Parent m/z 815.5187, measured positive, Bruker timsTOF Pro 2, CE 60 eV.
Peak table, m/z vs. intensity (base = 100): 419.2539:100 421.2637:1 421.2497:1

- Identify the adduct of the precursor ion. [2M+Na]+
- Monoisotopic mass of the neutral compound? 396.2638
- From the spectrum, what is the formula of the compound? C22H32N6O
